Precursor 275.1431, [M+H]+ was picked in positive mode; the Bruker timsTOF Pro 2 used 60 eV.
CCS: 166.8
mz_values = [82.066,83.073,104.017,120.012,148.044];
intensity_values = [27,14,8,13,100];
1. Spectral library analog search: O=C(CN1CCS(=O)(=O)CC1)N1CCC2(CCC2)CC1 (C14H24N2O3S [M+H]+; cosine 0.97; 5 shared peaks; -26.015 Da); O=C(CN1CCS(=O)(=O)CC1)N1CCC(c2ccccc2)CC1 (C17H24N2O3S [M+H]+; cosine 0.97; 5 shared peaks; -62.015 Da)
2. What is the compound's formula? C12H22N2O3S
3. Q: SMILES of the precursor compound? CN(C(=O)CN1CCS(=O)(=O)CC1)C1CC1(C)C
